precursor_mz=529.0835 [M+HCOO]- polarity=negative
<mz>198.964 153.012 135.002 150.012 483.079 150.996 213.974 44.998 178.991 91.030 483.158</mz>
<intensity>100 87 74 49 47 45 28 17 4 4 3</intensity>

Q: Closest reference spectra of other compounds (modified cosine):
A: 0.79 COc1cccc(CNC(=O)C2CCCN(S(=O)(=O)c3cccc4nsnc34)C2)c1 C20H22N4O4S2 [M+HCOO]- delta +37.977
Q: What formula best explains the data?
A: C20H19F3N4O3S2
Q: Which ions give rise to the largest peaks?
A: 483.079 C20H18F3N4O3S2-; 198.964 C6H3N2O2S2-
Q: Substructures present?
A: amide, sulfonamide, benzene ring, piperidine, trifluoromethyl
Q: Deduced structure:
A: O=C(NCc1cccc(C(F)(F)F)c1)C1CCN(S(=O)(=O)c2cccc3nsnc23)CC1
Q: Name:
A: 1-(2,1,3-benzothiadiazol-4-ylsulfonyl)-N-[3-(trifluoromethyl)benzyl]-4-piperidinecarboxamide
Q: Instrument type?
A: Orbitrap ID-X
Q: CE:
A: NCE 15/20/60 merged
